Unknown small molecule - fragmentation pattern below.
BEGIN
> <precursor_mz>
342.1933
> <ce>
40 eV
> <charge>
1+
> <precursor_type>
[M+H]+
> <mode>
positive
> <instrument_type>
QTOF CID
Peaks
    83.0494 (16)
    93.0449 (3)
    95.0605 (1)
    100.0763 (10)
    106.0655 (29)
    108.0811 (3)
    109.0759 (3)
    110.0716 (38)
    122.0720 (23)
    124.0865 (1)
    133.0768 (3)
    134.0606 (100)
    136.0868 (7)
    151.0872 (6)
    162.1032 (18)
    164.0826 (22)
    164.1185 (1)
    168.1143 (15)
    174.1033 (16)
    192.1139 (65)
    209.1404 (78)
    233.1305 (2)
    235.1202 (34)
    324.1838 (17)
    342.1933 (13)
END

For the [M+H]+ case the neutral comes to 342.1933 - 1.0073 = 341.1860 Da.
Within 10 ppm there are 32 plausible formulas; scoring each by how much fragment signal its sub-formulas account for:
C15H24FN5O3 -0.9 ppm, 100%
C16H28N3O3P -2.4 ppm, 100%
C18H23N5O2 +2.5 ppm, 100%
C17H28ClN3O2 -2.9 ppm, 97%
C15H27N5O2S -7.4 ppm, 100%
Coverage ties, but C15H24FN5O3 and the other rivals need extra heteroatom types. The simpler C18H23N5O2 is right (+2.5 ppm; RDBE 10).
Going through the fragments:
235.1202 C11H15N4O2+, loss of C7H9N
209.1404 C10H17N4O+, loss of C8H7NO
192.1139 C10H14N3O+, loss of C8H10N2O
134.0606 C8H8NO+, loss of C10H16N4O
122.0720 C6H8N3+, loss of C12H16N2O2
110.0716 C5H8N3+, loss of C13H16N2O2
106.0655 C7H8N+, loss of C11H16N4O2
Matched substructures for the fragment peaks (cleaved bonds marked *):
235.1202 *C(=O)NC1CCOCC1Nc1ccnc(C)n1
209.1404 *NC1CCOCC1Nc1ccnc(C)n1
192.1139 *C1CCOCC1Nc1ccnc(C)n1
134.0606 *C(=O)Cc1cccnc1C
Confirmed: Cc1nccc(NC2COCCC2NC(=O)Cc2cccnc2C)n1 (C18H23N5O2).
